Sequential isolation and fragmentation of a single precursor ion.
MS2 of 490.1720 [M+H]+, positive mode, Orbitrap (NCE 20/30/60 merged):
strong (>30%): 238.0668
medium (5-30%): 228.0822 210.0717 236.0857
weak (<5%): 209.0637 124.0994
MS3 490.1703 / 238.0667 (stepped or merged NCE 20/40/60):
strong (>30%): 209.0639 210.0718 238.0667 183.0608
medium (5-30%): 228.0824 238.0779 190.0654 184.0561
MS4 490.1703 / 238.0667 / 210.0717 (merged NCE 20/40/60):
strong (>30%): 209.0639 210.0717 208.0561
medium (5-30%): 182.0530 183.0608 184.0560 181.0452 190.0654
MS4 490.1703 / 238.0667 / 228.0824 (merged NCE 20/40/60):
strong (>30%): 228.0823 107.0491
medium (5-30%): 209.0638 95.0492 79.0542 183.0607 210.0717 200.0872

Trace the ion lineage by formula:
C26H25FN5O2S+, minus C11H16N4OS gives C15H9FNO+, minus CO gives C14H9FN+
Question: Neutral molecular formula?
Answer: C26H24FN5O2S
Question: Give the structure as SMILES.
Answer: O=C(c1ccc2c(ccn2-c2ccc(F)cc2)c1)N1CC(N2CCN(C(=O)c3nccs3)CC2)C1
